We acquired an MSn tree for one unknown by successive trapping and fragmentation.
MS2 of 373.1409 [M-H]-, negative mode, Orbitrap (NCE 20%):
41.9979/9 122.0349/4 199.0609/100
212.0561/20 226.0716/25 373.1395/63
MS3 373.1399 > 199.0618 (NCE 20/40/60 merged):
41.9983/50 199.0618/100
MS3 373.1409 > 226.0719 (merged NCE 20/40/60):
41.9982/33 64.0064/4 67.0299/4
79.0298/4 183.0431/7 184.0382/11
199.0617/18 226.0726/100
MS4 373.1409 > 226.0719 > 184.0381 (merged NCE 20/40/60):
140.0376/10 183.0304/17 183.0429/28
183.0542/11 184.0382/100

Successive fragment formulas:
C20H17N6O2- -(C9H9NO)-> C11H8N5O- -(C2H4N)-> C9H4N4O-
FORMULA	C20H18N6O2
CLASS	Anilides
SMILES	Cc1ccc(C)c(NC(=O)Cn2cnc(-c3noc(-c4ccncc4)n3)c2)c1
